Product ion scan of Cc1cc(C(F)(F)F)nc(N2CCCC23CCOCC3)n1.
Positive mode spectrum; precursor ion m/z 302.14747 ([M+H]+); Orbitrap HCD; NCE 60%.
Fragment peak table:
[53.03840, 5] C4H5+
[55.05404, 21] C4H7+
[65.03835, 8] C5H5+
[67.05399, 32] C5H7+
[79.05399, 100] C6H7+
[81.06966, 64] C6H9+
[83.04890, 7] C5H7O+
[91.05400, 43] C7H7+
[93.06967, 5] C7H9+
[95.04896, 12] C6H7O+
[95.08531, 14] C7H11+
[105.06969, 12] C8H9+
[107.08540, 6] C8H11+
[109.06459, 5] C7H9O+
[143.04149, 11] C6H5F2N2+
[176.06322, 6]
[178.05887, 9] C6H7F3N3+
[188.06323, 13]
[190.05882, 84] C7H7F3N3+
